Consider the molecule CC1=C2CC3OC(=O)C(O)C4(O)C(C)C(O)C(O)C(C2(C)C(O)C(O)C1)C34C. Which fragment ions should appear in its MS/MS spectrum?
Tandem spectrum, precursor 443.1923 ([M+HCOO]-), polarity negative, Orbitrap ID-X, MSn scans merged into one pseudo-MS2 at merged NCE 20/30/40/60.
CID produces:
- large (> 30 %): 44.9979 / 317.1737 / 379.1739 / 397.1846 / 443.1901
- medium (5–30 %): 59.0136 / 73.0293 / 75.0086 / 290.1509 / 333.1686 / 335.1843 / 361.1631
